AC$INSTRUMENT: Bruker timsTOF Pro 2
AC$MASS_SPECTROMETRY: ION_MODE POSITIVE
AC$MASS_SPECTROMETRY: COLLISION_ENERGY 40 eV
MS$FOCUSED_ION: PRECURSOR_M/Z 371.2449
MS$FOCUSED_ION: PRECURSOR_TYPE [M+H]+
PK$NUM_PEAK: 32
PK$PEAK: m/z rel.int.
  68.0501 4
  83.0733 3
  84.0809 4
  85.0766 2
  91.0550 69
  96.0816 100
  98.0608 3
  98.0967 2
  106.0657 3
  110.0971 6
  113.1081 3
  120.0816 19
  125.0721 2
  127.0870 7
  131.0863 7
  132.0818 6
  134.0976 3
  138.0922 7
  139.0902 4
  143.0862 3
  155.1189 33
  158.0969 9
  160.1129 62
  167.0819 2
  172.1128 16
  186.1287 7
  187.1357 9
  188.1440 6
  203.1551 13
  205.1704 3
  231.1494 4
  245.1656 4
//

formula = C21H30N4O2
smiles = Cc1nn(C)c(C)c1OCC(=O)NC(C)C1CCN(Cc2ccccc2)C1
